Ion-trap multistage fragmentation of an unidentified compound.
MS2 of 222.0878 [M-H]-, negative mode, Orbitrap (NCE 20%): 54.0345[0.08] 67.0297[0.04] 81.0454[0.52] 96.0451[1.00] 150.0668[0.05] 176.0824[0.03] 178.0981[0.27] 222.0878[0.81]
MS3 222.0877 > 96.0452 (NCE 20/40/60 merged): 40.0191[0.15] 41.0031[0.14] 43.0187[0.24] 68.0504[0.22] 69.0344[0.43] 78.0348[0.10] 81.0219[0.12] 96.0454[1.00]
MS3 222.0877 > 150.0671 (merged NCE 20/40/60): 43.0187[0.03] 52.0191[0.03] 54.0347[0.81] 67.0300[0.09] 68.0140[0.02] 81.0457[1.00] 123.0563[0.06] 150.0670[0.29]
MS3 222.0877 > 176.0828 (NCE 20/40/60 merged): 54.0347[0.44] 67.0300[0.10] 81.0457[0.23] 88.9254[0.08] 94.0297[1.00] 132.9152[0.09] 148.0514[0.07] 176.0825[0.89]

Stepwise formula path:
C10H12N3O3- -(C5H6N2O2)-> C5H6NO-
C10H12N3O3- -(C3H4O2)-> C7H8N3O-
C10H12N3O3- -(CH2O2)-> C9H10N3O-
Neutral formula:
C10H13N3O3
Report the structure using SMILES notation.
Cn1nccc1C(=O)N1CCCC1C(=O)O
